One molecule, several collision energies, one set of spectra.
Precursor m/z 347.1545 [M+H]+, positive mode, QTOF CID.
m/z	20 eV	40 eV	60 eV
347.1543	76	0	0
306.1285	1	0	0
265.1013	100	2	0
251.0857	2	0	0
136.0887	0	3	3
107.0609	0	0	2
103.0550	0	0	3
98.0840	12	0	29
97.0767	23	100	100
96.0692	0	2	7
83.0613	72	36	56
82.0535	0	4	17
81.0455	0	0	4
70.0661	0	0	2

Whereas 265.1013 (C13H17N2O2S+) is the most intense fragment under gentle conditions, 97.0767 (C5H9N2+) prevails under harsh ones.
Question: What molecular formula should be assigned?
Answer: C17H22N4O2S
Question: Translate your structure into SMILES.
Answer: C=Cc1ccc(S(=O)(=O)N2CCN(C)C(c3nccn3C)C2)cc1
Question: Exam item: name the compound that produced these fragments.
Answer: 4-(4-ethenylbenzenesulfonyl)-1-methyl-2-(1-methyl-1H-imidazol-2-yl)piperazine
